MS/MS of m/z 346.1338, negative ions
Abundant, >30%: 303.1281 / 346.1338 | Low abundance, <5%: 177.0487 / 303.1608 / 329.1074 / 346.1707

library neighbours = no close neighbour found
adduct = [M-H]-
candidate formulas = C13H25ClF3N3S (+0.3 ppm), C16H21N5O2S (-1.5 ppm), C17H27Cl2NO2 (-2.3 ppm), C15H25NO6S (+2.4 ppm), C17H22N3O3P (+3.5 ppm); 31 CHNOPSFCl formulas within 5 ppm
formula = C16H21N5O2S
precursor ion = C16H20N5O2S-
smiles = N(C(N)=O)C1CCN(CC(=O)Nc2sc3c(c2C#N)CCCC3)C1
instrument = Orbitrap ID-X
collision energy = NCE 20
